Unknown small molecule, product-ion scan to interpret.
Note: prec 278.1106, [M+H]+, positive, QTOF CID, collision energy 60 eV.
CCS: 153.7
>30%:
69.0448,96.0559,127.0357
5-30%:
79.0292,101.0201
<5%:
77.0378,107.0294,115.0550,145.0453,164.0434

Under [M+H]+, neutral M equals 278.1106 - 1.0073 = 277.1033 Da.
Accurate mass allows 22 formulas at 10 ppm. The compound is C14H13F2N3O (+2.4 ppm, 9 rings plus double bonds).
Proposed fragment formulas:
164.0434 C10H6F2+, loss of C4H8N3O
127.0357 C7H5F2+, loss of C7H9N3O
107.0294 C7H4F+, loss of C7H10FN3O
96.0559 C4H6N3+, loss of C10H8F2O
79.0292 C4H3N2+, loss of C10H11F2NO
Fragments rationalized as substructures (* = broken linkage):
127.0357 *Cc1ccc(F)c(F)c1
96.0559 *Nc1cnccn1
79.0292 *c1cnccn1
The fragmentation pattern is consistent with O=C(CCCc1ccc(F)c(F)c1)Nc1cnccn1, formula C14H13F2N3O.
